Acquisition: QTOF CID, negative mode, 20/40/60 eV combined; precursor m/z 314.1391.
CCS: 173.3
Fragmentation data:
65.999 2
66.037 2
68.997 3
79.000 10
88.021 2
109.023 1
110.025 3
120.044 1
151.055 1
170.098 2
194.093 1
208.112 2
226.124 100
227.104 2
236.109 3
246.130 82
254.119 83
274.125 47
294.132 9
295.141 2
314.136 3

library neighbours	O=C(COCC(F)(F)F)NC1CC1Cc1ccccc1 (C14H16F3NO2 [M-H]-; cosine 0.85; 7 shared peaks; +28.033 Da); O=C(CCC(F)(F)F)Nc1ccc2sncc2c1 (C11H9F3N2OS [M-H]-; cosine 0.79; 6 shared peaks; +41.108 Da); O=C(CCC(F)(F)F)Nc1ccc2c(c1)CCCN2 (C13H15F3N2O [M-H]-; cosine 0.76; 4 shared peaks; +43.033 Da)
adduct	[M-H]-
neutral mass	315.1446
candidate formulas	C10H25N3O6S (-0.1 ppm), C11H27ClN3O3P (-4.7 ppm), C16H20F3NO2 (+5.6 ppm), C19H19F2NO (+9.2 ppm); 35 CHNOPSFCl formulas within 10 ppm
formula	C16H20F3NO2
fragments	274.125 C16H17FNO2-, 254.119 C16H16NO2-, 246.130 C15H17FNO-, 226.124 C15H16NO-, 79.000 C2HF2O-
smiles	O=C(COCC(F)(F)F)NCC1CCCC1c1ccccc1
